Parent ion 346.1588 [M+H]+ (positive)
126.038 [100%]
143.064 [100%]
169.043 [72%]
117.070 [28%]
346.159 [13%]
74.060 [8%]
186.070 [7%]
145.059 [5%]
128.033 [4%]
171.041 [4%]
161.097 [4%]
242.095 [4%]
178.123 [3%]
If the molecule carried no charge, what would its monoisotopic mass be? 345.1511
Possible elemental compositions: C11H23N9S2 (-0.8 ppm), C18H23N3O2S (+1.2 ppm), C14H23N3O7 (-6.0 ppm), C11H28N3O5PS (+8.1 ppm), C16H22F3N3S (+8.3 ppm); 58 CHNOPSFCl formulas within 10 ppm
Which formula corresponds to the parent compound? C18H23N3O2S
Product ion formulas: 169.043 C7H9N2OS+; 143.064 C6H11N2S+; 126.038 C6H8NS+
Write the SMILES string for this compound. c1(C)csc(C(C)NC(=O)NC2CCOC(c3ccccc3)C2)n1
Which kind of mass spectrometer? Bruker timsTOF Pro 2
Energy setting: 20 eV
Collision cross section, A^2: 188.4
